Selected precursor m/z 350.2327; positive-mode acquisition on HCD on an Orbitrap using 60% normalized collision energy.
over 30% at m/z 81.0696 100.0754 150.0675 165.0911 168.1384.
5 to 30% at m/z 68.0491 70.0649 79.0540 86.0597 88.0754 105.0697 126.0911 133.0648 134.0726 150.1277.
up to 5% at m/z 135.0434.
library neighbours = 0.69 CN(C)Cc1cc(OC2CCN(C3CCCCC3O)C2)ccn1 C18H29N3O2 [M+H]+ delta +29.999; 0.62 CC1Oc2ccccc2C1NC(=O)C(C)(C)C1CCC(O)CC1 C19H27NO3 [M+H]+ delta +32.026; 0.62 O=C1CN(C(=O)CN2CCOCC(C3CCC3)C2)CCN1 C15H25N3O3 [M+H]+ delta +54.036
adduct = [M+H]+
candidate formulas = C20H31NO4 (+0.3 ppm), C15H32ClN5O2 (+2.8 ppm), C14H32N5O3P (+3.3 ppm), C21H32FNS (+4.2 ppm), C13H28FN7O3 (+4.7 ppm); 10 CHNOPSFCl formulas within 5 ppm
formula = C20H31NO4
fragments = 168.1384 C10H18NO+, 165.0911 C10H13O2+, 150.0675 C9H10O2+, 100.0754 C5H10NO+, 81.0696 C6H9+
rdbe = 6
class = Benzenoids > Phenols > Tyrosols and derivatives
groups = alcohol, methoxy, tertiary amine, benzene ring, pyrrolidine
smiles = COc1ccc(CCOC2CCCCC2N2CCC(O)C2)cc1OC
name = Vernakalant
